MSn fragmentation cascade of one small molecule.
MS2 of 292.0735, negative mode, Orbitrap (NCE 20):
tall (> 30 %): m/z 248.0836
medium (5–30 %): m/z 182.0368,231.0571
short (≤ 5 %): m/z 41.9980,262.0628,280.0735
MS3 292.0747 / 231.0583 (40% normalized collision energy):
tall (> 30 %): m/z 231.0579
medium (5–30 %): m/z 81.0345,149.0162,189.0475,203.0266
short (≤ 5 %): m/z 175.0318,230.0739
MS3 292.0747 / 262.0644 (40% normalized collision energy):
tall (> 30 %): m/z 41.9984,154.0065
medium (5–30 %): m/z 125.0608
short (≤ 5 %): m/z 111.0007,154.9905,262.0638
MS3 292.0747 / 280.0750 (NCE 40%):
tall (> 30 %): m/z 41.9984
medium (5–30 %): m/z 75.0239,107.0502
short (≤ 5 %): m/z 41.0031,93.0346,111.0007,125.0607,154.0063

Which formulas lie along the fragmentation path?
C15H15ClNO3-, minus CH3NO2 gives C14H12ClO-
C15H15ClNO3-, minus CH2O gives C14H13ClNO2-
C15H15ClNO3-, minus C gives C14H15ClNO3-
Question: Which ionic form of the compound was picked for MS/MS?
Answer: [M-H]-
Question: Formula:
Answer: C15H16ClNO3
Question: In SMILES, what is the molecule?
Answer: O=C(CC1C=CCC1)NC(C(=O)O)c1ccc(Cl)cc1
